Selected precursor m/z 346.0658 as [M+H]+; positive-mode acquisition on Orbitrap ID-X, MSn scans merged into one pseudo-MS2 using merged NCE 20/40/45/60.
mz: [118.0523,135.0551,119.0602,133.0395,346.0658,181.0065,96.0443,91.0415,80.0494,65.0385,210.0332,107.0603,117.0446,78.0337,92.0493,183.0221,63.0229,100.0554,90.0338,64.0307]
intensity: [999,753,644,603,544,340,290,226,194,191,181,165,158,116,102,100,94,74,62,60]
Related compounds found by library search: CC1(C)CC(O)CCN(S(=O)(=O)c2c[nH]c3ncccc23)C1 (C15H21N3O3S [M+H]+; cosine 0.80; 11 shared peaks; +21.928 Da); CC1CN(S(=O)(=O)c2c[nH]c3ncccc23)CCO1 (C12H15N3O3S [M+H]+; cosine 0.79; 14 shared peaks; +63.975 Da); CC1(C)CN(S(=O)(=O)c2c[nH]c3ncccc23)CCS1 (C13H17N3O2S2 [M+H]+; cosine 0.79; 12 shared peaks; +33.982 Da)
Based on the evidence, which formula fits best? C13H13F2N3O4S
Q: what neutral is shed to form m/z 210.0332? C5H6F2O2
Structure, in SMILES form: O=C(O)C1CN(S(=O)(=O)c2c[nH]c3ncccc23)CCC1(F)F
